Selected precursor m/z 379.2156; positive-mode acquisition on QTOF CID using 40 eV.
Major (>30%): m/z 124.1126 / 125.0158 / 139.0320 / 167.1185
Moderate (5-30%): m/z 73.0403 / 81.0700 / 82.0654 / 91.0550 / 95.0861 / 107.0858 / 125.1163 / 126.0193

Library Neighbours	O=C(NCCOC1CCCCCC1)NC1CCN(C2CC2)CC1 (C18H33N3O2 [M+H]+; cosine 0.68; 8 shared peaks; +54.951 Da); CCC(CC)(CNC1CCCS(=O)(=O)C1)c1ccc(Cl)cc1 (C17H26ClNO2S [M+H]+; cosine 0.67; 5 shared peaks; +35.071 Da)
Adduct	[M+H]+
Formula	C21H31ClN2O2
Fragments	167.1185 C9H15N2O+; 139.0320 C8H8Cl+; 125.0158 C7H6Cl+
Diagnostic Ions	125.0158 = chlorobenzyl, 91.0550 = benzyl/tropylium
Smiles	CC(C)(C)CC(NC(=O)N1CCC(O)(C2CC2)CC1)c1ccc(Cl)cc1
